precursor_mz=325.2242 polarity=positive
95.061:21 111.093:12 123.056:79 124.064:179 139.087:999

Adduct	[M+H]+
Candidate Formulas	C16H28N4O3 (+2.4 ppm), C15H33ClN2O3 (-3.2 ppm), C14H25FN8 (-5.2 ppm), C16H31ClF2N2 (+7.8 ppm); 17 CHNOPSFCl formulas within 10 ppm
Formula	C16H28N4O3
Fragments	139.087 C7H11N2O+, 124.064 C6H8N2O+, 123.056 C6H7N2O+
Smiles	COc1c(CN2CCCC(O)(CC(=O)N(C)C)C2)c(C)nn1C
Name	2-{3-hydroxy-1-[(5-methoxy-1,3-dimethyl-1H-pyrazol-4-yl)methyl]piperidin-3-yl}-N,N-dimethylacetamide
Instrument	Bruker timsTOF Pro 2
Collision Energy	40 eV
Ccs	177.2
